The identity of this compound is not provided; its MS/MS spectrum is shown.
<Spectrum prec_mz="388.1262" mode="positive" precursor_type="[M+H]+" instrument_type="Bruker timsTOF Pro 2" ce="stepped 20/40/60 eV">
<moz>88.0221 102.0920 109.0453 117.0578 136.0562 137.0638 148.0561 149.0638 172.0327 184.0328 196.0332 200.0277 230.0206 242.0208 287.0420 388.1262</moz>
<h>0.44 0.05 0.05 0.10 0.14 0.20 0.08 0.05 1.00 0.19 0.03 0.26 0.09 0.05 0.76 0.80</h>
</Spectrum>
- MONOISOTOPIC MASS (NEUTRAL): 387.1184
- Which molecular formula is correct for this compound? C17H23ClFN3O2S
- DBE: 7
- Which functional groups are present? amide; secondary amine; tertiary amine; thioether; benzene ring; morpholine; aryl fluoride
- Inferred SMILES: c1ccc(F)c(C(CNC(=O)C2CSCN2)N2CCOC(C)C2)c1Cl
